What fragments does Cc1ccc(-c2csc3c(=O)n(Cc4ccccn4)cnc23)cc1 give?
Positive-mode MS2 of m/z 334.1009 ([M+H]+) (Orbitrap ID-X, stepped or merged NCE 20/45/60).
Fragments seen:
334.1005,100 C19H16N3OS+
110.0596,59
92.0491,23 C6H6N+
65.0382,18
291.0950,4
80.0491,3 C5H6N+
242.0504,2 C13H10N2OS+
227.0636,2 C13H11N2S+
